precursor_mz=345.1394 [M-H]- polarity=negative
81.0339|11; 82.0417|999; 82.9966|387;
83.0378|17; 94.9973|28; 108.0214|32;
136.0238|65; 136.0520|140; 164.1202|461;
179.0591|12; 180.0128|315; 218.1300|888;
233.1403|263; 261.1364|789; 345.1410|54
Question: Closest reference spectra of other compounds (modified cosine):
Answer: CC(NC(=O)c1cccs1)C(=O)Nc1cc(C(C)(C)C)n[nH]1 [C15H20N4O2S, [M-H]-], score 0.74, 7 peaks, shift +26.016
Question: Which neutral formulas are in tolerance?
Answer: C17H22N4O2S (+1.0 ppm), C12H17F3N8O (-3.1 ppm), C9H21ClF2N8O2 (+6.6 ppm); 68 CHNOPSFCl formulas within 10 ppm
Question: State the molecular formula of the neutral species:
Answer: C17H22N4O2S
Question: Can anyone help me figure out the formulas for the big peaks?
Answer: 261.1364 C13H17N4O2-, 218.1300 C12H16N3O-, 164.1202 C9H14N3-, 82.9966 C4H3S-, 82.0417 C3H4N3-
Question: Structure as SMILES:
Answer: CC(NC(=O)c1cccs1)C(=O)Nc1ccnn1C1CCCCC1
Question: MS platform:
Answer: Bruker timsTOF Pro 2
Question: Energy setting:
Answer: 40 eV
Question: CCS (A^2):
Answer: 185.6
